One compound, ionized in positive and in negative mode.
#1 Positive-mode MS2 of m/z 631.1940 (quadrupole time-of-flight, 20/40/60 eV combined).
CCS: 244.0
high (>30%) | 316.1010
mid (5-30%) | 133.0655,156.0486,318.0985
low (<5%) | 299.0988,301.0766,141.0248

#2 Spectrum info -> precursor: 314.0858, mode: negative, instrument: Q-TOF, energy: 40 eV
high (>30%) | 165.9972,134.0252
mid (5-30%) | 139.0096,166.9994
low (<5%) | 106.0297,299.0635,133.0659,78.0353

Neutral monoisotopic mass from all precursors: 315.0934 from 631.1940 as [2M+H]+; 315.0931 from 314.0858 as [M-H]-.
{"formula": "C17H17NO3S", "fragments": "from the [2M+H]+ precursor, 316.1010 C17H18NO3S+; 156.0486 C7H10NOS+; 133.0655 C9H9O+", "smiles": "CS(=O)c1ccc(NC(=O)C2CCOc3ccccc32)cc1", "name": "N-(4-methanesulfinylphenyl)-3,4-dihydro-2H-1-benzopyran-4-carboxamide"}
